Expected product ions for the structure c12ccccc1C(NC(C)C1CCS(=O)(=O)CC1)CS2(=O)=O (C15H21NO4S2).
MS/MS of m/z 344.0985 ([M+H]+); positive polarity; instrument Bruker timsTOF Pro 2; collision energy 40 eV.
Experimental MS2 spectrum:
178.0895 = 3
167.0164 = 45
161.0635 = 24
137.0068 = 2
111.0266 = 10
103.0545 = 57
97.1009 = 3
95.0859 = 100
93.0702 = 6
77.0388 = 8
67.0544 = 7
Collision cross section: 173.2
